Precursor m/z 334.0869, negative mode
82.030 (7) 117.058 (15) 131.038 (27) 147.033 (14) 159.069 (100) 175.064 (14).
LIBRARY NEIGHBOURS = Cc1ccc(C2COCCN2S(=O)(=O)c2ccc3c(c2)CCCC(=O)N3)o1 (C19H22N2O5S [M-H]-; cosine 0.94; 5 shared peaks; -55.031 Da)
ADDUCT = [M-H]-
FORMULA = C15H17N3O4S
SMILES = Cc1cnc(CNS(=O)(=O)c2ccc3c(c2)CCCC(=O)N3)o1
INSTRUMENT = Bruker timsTOF Pro 2
COLLISION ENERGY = 60 eV
CCS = 178.6
